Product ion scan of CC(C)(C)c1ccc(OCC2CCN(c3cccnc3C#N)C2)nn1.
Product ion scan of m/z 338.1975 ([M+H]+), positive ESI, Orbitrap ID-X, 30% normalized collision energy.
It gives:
MZ 108.0811 | h 6
MZ 153.1026 | h 2 | id C8H13N2O+
MZ 169.0766 | h 12 | id C11H9N2+
MZ 180.0943 | h 3
MZ 186.1033 | h 100 | id C11H12N3+
MZ 338.1989 | h 14 | id C19H24N5O+
